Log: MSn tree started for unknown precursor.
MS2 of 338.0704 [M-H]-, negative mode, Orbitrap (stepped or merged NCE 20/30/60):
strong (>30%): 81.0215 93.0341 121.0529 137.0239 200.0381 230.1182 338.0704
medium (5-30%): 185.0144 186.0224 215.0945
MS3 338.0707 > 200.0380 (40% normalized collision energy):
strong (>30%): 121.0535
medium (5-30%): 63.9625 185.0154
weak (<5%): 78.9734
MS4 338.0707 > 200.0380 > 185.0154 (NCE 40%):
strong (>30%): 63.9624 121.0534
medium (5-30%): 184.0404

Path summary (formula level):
C15H16NO6S- -(C7H6O3)-> C8H10NO3S- -(CH3)-> C7H7NO3S-
Q: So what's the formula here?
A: C15H17NO6S
Q: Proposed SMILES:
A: COc1ccc(S(=O)(=O)NCc2cc(C(=O)O)c(C)o2)cc1C
